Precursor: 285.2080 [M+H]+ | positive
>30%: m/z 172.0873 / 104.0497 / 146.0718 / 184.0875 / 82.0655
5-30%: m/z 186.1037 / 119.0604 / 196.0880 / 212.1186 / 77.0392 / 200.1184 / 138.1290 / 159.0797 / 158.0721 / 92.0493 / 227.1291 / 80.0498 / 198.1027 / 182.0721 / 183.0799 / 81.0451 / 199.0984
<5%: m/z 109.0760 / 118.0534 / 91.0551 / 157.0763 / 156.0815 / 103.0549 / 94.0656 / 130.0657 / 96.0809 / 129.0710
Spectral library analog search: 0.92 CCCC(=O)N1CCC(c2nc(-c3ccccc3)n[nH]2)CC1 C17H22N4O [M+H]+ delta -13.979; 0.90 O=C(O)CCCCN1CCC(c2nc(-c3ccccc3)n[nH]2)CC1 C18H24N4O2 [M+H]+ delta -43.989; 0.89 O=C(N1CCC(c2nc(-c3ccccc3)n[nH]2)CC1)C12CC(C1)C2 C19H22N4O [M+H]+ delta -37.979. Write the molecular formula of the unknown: C17H24N4. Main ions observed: 184.0875 C11H10N3+, 172.0873 C10H10N3+, 146.0718 C8H8N3+. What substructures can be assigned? tertiary amine, benzene ring, piperidine. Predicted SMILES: CC(C)CN1CCC(c2nc(-c3ccccc3)n[nH]2)CC1. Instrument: Bruker timsTOF Pro 2. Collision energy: 60 eV. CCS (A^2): 167.6.
